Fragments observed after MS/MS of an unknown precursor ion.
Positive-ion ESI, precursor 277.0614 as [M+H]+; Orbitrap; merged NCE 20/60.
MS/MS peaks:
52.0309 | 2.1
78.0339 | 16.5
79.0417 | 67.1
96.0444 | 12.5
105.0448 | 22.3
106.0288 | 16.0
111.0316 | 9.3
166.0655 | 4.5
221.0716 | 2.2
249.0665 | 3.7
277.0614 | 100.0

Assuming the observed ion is [M+H]+, M is 277.0614 - 1.0073 = 276.0541 Da.
Only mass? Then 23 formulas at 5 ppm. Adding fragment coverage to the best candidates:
C8H10ClFN6O2 +1.2 ppm, 100%
C7H10FN6O3P +1.9 ppm, 100%
C16H8N2O3 +2.3 ppm, 100%
Candidate C16H8N2O3 preferred (+2.3 ppm, RDBE 14); candidates such as C8H10ClFN6O2 achieve the same coverage only with more heteroatom kinds.
Formulas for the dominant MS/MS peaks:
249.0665 C15H9N2O2+, loss of carbon monoxide (CO)
79.0417 C5H5N+, loss of C11H4NO3
78.0339 C5H4N+, loss of C11H5NO3
Substructures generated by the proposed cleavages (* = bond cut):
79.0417 *c1cccnc1
78.0339 *c1cccnc1
Matched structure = SJB3-019A, C16H8N2O3, c1cncc(-c2nc3c(o2)C(=O)c2ccccc2C3=O)c1
